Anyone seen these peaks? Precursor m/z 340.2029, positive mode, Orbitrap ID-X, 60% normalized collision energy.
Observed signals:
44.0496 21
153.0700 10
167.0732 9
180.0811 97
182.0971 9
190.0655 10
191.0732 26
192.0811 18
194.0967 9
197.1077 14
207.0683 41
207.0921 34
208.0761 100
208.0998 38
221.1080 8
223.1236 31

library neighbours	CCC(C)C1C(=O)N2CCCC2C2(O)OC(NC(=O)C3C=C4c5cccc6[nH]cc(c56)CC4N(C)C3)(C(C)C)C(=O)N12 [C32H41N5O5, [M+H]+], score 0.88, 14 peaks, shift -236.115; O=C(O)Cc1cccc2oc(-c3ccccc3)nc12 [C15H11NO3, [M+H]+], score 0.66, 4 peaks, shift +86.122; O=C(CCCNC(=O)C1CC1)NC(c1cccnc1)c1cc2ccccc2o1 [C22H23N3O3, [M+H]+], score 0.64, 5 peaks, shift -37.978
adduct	[M+H]+
formula	C20H25N3O2
precursor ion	C20H26N3O2+
class	Ergoline and derivatives / Lysergic acids and derivatives
smiles	CCC(CO)NC(=O)C1C=C2c3cccc4[nH]cc(c34)CC2N(C)C1
name	methylergonovine
